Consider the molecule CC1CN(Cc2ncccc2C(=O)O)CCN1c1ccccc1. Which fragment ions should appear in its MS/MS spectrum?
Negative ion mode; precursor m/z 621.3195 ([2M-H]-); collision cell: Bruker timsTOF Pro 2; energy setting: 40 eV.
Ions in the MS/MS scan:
119.0622 9%, 147.0936 5%, 266.1673 5%, 310.1565 100%
